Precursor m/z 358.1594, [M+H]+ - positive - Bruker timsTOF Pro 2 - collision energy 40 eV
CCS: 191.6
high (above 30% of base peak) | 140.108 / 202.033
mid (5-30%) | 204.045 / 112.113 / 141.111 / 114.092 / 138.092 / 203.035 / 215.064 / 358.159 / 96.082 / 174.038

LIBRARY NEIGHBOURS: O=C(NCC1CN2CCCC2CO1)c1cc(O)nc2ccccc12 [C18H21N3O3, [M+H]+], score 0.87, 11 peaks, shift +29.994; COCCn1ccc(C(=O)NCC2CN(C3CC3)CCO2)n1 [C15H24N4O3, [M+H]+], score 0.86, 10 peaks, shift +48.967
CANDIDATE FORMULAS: C27H19N (+1.0 ppm), C16H21F6NO (-1.7 ppm), C19H23N3O2S (+2.9 ppm), C16H21F2N3O4 (+5.9 ppm); 65 CHNOPSFCl formulas within 10 ppm
FORMULA: C19H23N3O2S
RDBE: 10
NAME: N-({hexahydro-1H-pyrrolo[2,1-c][1,4]oxazin-3-yl}methyl)-2-(4-methylphenyl)-1,3-thiazole-4-carboxamide
SMILES: Cc1ccc(-c2nc(C(=O)NCC3CN4CCCC4CO3)cs2)cc1
